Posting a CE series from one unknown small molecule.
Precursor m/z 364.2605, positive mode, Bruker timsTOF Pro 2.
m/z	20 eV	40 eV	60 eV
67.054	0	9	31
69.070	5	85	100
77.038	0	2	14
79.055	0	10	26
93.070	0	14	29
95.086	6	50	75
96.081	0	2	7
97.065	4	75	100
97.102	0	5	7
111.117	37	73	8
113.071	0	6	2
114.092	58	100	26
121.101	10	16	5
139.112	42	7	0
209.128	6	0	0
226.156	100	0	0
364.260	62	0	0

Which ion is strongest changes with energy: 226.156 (C11H20N3O2+) at the low end, 97.065 (C6H9O+) at the high end.
What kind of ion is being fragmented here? [M+H]+
Composition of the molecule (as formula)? C20H33N3O3
Canonical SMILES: CC1CCCC(CC(=O)NC(c2nc(C(C)C)no2)C2CCOCC2)C1
